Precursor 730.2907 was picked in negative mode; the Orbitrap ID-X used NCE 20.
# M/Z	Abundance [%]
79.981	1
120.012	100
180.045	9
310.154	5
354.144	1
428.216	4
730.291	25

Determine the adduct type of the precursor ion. [M-H]-. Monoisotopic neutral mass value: 731.3000. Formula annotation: C35H46FN5O9S. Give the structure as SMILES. CC(C)(C)OC(=O)NC1CCCCCC=CC2CC2(C(=O)NS(=O)(=O)C2CC2)NC(=O)C2CC(OC(=O)N3Cc4cccc(F)c4C3)CN2C1=O. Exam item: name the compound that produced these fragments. Danoprevir.
